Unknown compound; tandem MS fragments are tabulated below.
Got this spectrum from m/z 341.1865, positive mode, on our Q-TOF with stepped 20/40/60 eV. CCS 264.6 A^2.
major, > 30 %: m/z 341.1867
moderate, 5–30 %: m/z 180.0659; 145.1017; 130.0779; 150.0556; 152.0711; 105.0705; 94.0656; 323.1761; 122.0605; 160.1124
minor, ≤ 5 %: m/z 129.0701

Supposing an [M+H]+ ion, M works out to 341.1865 - 1.0073 = 340.1792 Da.
10 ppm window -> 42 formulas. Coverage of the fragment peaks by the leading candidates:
C13H24N8OS -0.5 ppm, 100%
C20H24N2O3 +1.6 ppm, 100%
C17H25FN2O4 -1.8 ppm, 100%
Coverage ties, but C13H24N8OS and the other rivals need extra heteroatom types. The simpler C20H24N2O3 is right (+1.6 ppm; RDBE 10).
Candidate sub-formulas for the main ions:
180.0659 C9H10NO3+, loss of C11H15N
152.0711 C8H10NO2+, loss of C12H15NO
150.0556 C8H8NO2+, loss of C12H17NO
145.1017 C11H13+, loss of C9H12N2O3
130.0779 C10H10+, loss of C10H15N2O3
105.0705 C8H9+, loss of C12H16N2O3
94.0656 C6H8N+, loss of C14H17NO3
Spectrum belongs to 6,8-dimethyl-2-[2-(oxan-4-yl)-1,3-oxazole-4-carbonyl]-1,2,3,4-tetrahydroisoquinoline (C20H24N2O3); structure given as Cc1cc(C)c2c(c1)CCN(C(=O)c1coc(C3CCOCC3)n1)C2.
